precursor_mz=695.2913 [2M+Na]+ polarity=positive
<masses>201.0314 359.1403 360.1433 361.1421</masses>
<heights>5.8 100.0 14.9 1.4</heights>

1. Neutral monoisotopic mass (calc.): 336.1508
2. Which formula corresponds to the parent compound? C17H24N2O3S
3. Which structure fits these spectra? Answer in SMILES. CN(C)S(=O)(=O)CC(=O)N1CC2CCCCC21c1ccccc1
4. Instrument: Bruker timsTOF Pro 2
5. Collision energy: 40 eV
6. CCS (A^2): 256.8
